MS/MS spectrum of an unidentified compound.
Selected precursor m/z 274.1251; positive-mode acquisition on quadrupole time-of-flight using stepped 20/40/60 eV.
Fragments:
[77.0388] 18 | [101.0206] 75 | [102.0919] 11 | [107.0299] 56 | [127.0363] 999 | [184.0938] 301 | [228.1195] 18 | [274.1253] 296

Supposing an [M+H]+ ion, M works out to 274.1251 - 1.0073 = 273.1178 Da.
Mass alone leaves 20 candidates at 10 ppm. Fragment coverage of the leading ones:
C13H17F2NO3 +0.6 ppm, 100%
C8H15N7O4 -2.7 ppm, 96%
C10H18F3NO4 -3.5 ppm, 99%
C11H14F3N5 -8.4 ppm, 100%
C11H16F5NO +9.6 ppm, 98%
The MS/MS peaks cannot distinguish C13H17F2NO3 from C11H14F3N5. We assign C13H17F2NO3 (+0.6 ppm error, RDBE 5).
Can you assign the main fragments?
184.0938 C10H12F2N+, loss of C3H6O3
127.0363 C7H5F2+, loss of C6H13NO3
Spectrum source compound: CCN(Cc1c(F)cccc1F)CC(C)(O)C(=O)O, C13H17F2NO3.
Note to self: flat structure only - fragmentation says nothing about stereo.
